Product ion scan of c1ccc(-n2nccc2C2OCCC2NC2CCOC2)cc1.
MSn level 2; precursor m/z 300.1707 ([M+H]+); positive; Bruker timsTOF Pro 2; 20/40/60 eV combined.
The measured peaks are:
m/z 300.171, intensità 100
m/z 157.077, intensità 49
m/z 130.066, intensità 31
m/z 213.103, intensità 14
m/z 168.080, intensità 12
m/z 175.087, intensità 12
m/z 195.092, intensità 12
m/z 117.058, intensità 10
m/z 145.077, intensità 9
m/z 167.073, intensità 7
m/z 282.161, intensità 7
m/z 270.161, intensità 7
m/z 156.071, intensità 5
m/z 230.129, intensità 5
m/z 103.055, intensità 5
Collision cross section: 166.4
